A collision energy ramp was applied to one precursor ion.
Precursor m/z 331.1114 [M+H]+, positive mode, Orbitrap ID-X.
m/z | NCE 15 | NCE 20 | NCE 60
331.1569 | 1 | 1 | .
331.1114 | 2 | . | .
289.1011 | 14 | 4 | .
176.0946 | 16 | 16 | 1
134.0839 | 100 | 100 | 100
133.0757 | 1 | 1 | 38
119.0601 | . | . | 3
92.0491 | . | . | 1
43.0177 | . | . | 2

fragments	289.1011 C15H17N2O2S+, 176.0946 C10H12N2O+, 134.0839 C8H10N2+, 133.0757 C8H9N2+
formula	C17H18N2O3S
smiles	c1(S(=O)(=O)N2CCN(C(C)=O)c3ccccc32)ccc(C)cc1
